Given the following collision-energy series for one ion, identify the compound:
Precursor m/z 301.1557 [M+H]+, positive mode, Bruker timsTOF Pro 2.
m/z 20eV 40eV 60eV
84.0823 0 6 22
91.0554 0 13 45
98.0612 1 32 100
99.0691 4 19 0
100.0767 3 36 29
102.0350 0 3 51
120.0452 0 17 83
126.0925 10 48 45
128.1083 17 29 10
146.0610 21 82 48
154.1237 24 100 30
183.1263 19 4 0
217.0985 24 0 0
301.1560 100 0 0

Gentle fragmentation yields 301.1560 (C17H21N2O3+) as the main ion, while stronger fragmentation makes 98.0612 (C5H8NO+) the main ion.
Fragments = 217.0985 C12H13N2O2+; 183.1263 C10H17NO2+; 154.1237 C9H16NO+; 146.0610 C9H8NO+; 128.1083 C7H14NO+; 126.0925 C7H12NO+; 120.0452 C7H6NO+; 102.0350 C7H4N+
Formula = C17H20N2O3
Smiles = CC(Oc1ccccc1C#N)C(=O)N1CCOC2CCCC21
